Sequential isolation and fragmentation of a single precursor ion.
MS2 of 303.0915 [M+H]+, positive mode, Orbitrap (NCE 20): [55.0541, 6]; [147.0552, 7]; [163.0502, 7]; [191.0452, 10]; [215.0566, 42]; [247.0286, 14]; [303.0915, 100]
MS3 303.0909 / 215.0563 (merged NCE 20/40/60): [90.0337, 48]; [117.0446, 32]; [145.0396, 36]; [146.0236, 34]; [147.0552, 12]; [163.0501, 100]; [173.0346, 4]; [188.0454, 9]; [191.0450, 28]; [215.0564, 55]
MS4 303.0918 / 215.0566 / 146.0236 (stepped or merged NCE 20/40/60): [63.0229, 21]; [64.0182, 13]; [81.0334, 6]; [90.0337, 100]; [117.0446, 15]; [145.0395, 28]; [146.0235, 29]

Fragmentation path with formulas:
C14H15N4O2S+, minus C4H8S gives C10H7N4O2+
Formula: C14H14N4O2S
Smiles: CCCCSc1nc(=O)c2nc3ccccc3c(=O)n2[nH]1
